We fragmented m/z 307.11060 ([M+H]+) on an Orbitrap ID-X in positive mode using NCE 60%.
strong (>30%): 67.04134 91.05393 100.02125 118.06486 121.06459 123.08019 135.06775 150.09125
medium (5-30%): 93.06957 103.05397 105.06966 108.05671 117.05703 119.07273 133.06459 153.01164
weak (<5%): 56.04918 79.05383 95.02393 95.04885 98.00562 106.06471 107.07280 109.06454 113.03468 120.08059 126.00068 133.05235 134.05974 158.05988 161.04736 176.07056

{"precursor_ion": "C15H19N2O3S+", "fragments": "150.09125 C9H12NO+, 118.06486 C8H8N+, 100.02125 C4H6NS+", "formula": "C15H18N2O3S", "smiles": "COc1cccc(C(CNC(=O)Nc2cccs2)OC)c1"}
